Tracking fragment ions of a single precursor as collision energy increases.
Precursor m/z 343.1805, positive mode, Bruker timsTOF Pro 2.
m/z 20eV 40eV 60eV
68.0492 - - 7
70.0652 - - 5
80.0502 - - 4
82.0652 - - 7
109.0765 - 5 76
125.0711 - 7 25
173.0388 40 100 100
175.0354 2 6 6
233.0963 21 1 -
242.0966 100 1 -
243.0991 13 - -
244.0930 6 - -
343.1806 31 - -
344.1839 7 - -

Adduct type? [M+H]+. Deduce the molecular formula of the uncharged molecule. C15H26N4O3S. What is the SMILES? CCN(CC)C(=O)C1CCCN1S(=O)(=O)c1c(C)nn(C)c1C.
